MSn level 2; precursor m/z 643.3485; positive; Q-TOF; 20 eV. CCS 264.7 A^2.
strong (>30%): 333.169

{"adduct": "[2M+Na]+", "formula": "C18H22N4O"}
